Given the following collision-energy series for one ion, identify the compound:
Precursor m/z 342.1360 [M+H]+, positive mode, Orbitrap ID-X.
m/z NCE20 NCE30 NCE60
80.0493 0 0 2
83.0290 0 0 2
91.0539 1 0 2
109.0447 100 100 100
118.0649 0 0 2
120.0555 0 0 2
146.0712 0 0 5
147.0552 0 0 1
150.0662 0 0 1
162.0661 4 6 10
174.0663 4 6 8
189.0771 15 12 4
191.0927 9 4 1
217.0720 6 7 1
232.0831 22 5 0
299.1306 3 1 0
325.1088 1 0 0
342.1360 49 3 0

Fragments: 232.0831 C10H10N5O2+; 189.0771 C9H9N4O+; 162.0661 C8H8N3O+; 109.0447 C7H6F+
Formula: C17H16FN5O2
Smiles: O=C(NCc1ccc(F)cc1)N1CCc2nc3cc[nH]n3c(=O)c2C1
